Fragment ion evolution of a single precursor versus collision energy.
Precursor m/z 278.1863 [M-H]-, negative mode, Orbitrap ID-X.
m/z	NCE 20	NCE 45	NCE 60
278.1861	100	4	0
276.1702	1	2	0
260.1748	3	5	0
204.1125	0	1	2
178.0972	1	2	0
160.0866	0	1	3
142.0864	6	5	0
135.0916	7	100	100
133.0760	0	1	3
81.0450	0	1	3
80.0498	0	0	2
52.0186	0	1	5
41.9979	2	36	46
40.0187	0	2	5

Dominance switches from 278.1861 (C15H24N3O2-) to 135.0916 (C8H11N2-) across the collision energy range.
Formula: C15H25N3O2
Smiles: CCC(C)C(CO)NC(=O)c1n[nH]c2c1CCCCC2
